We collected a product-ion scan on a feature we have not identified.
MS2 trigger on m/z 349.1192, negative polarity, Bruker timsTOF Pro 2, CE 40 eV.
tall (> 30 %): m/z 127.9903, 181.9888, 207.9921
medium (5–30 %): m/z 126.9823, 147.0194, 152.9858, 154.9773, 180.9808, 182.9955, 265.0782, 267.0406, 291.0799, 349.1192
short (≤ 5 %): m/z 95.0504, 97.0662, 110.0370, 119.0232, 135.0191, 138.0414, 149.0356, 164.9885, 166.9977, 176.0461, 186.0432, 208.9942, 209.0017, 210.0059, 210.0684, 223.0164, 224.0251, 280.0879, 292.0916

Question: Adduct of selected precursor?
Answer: [M-H]-
Question: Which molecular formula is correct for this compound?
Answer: C15H19ClN6O2
Question: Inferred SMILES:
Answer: C1CCCCC1Oc1ncc(C(=O)NCc2nnnn2C)cc1Cl
